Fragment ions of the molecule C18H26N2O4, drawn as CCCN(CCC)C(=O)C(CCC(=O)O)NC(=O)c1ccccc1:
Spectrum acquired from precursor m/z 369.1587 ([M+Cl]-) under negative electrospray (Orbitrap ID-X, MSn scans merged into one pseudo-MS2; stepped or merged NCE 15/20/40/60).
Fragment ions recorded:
mz:41.9983 ab:5 = CNO-
mz:71.0136 ab:10 = C3H3O2-
mz:116.0504 ab:32 = C8H6N-
mz:120.0454 ab:10 = C7H6NO-
mz:121.0293 ab:41
mz:132.0454 ab:2 = C8H6NO-
mz:144.0816 ab:4 = C10H10N-
mz:160.0402 ab:44 = C9H6NO2-
mz:160.0766 ab:5 = C10H10NO-
mz:170.0610 ab:3 = C11H8NO-
mz:188.0713 ab:14 = C11H10NO2-
mz:232.0607 ab:20 = C12H10NO4-
mz:261.1598 ab:7 = C15H21N2O2-
mz:289.1910 ab:3 = C17H25N2O2-
mz:333.1804 ab:100 = C18H25N2O4-
